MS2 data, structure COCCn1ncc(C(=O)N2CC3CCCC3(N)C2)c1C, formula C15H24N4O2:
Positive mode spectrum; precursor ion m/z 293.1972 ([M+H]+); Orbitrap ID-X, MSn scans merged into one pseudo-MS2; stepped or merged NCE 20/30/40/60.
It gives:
mz_values: [40.018, 53.039, 59.049, 82.029, 109.040, 123.055, 167.082, 293.198]
intensity_values: [4, 5, 42, 5, 59, 4, 100, 17]
assignment: ["C2H2N+", "C4H5+", "C3H7O+", null, "C5H5N2O+", "C6H7N2O+", "C8H11N2O2+", "C15H25N4O2+"]
